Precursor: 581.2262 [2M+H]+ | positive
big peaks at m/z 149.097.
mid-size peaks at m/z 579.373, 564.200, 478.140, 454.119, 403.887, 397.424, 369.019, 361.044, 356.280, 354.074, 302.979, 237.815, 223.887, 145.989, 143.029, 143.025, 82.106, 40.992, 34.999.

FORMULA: C15H18N2O2S
FRAGMENTS: 149.097 C10H13O+, 143.029 C5H7N2OS+
SMILES: COc1ccccc1C(C)(C)NC(=O)c1csc(C)n1
INSTRUMENT: Bruker timsTOF Pro 2
COLLISION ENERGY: 40 eV
CCS: 226.0
